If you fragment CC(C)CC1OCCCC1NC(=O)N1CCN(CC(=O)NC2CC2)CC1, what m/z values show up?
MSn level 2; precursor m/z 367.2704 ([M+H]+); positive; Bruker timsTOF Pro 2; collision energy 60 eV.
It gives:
70.0296 3 C3H4NO+
70.0662 18 C4H8N+
81.0703 3 C6H9+
84.0691 5 C4H8N2+
99.0921 100 C5H11N2+
125.0713 13 C6H9N2O+
